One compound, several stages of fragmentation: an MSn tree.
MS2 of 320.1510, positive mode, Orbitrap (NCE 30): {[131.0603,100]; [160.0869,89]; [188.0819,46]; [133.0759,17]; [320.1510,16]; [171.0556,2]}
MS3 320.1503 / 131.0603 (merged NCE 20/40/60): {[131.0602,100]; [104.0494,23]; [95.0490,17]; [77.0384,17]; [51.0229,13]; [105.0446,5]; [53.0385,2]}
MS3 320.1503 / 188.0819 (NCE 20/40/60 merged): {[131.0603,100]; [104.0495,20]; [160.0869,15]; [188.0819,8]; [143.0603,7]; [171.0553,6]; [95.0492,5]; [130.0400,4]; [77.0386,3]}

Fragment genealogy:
C18H18N5O+, minus C10H11N3O gives C8H7N2+
C18H18N5O+, minus C8H8N2 gives C10H10N3O+
adduct: [M+H]+
formula: C18H17N5O
smiles: Cc1nc2ccccc2n1Cc1nc2ccccc2n1CC(N)=O
